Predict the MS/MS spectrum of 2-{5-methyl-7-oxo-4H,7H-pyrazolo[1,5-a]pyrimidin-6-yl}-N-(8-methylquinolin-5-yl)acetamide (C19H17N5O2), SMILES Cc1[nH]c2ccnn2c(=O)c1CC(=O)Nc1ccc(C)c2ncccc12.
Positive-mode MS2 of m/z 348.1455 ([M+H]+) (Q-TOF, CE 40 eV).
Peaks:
134.061,"0.08"
159.092,"0.30"
162.067,"1.00"
185.072,"0.09"
237.103,"0.02"
265.098,"0.02"
